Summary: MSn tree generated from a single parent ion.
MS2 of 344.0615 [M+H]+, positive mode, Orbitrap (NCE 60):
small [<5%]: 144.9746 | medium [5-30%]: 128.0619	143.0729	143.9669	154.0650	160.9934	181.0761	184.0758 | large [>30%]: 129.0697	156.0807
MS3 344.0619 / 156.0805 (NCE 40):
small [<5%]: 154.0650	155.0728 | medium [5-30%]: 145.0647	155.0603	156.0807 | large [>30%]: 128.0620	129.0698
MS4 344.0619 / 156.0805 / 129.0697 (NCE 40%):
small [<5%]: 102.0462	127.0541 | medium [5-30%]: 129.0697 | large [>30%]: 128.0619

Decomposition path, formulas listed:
C17H15ClN3OS+, minus C6H5ClN2OS gives C11H10N+, minus CHN gives C10H9+
Elemental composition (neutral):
C17H14ClN3OS
Proposed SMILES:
O=C(CNc1cccc2ccccc12)NN=Cc1ccc(Cl)s1
